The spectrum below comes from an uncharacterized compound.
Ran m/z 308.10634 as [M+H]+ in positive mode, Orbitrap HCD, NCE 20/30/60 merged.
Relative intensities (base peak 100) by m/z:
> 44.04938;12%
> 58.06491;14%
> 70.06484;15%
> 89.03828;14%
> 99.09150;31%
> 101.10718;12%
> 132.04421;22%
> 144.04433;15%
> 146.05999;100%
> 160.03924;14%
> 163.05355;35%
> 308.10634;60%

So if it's [M+H]+, the molecule itself is 308.10634 - 1.0073 = 307.0991 Da.
Mass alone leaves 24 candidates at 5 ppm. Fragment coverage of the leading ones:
C14H17N3O3S 0.0 ppm, 100%
C12H11F2N7O -0.8 ppm, 91%
C14H15ClFN5 -3.1 ppm, 87%
C8H18N7O2PS +3.4 ppm, 100%
C9H12F3N7O2 -4.5 ppm, 90%
Result: C14H17N3O3S (0.0 ppm, RDBE 8). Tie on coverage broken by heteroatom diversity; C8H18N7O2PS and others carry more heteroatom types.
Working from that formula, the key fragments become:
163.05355 C5H11N2O2S+, loss of C9H7NO
146.05999 C9H8NO+, loss of C5H10N2O2S
144.04433 C9H6NO+, loss of C5H12N2O2S
101.10718 C5H13N2+, loss of C9H5NO3S
99.09150 C5H11N2+, loss of C9H7NO3S
70.06484 C4H8N+, loss of C10H10N2O3S
58.06491 C3H8N+, loss of C11H10N2O3S
44.04938 C2H6N+, loss of C12H12N2O3S
Fragment-to-structure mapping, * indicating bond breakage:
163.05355 *S(=O)(=O)N1CCCNCC1
146.05999 *c1cccc2c(=O)[nH]ccc12
144.04433 *c1cccc2c(=O)[nH]ccc12
101.10718 *N1CCCNCC1
Final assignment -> Hydroxyfasudil, C14H17N3O3S, O=c1[nH]ccc2c(S(=O)(=O)N3CCCNCC3)cccc12
